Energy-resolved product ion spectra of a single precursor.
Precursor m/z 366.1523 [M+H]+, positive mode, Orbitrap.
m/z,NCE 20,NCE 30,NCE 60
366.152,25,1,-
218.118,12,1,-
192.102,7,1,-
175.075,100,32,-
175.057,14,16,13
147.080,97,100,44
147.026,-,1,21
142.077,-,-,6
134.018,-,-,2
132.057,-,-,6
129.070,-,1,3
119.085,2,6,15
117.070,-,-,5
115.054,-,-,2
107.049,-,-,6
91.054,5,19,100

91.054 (C7H7+) becomes the base peak at high energy, while 175.075 (C11H11O2+) holds that role at low energy.
Q: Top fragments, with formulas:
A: 218.118 C13H16NO2+; 175.075 C11H11O2+; 175.057 C11H11S+; 147.080 C10H11O+; 147.026 C9H7S+; 119.085 C9H11+; 91.054 C7H7+
Q: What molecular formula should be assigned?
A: C22H23NO2S
Q: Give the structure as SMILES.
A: COc1ccccc1C1(C(=O)NC(C)Cc2csc3ccccc23)CC1
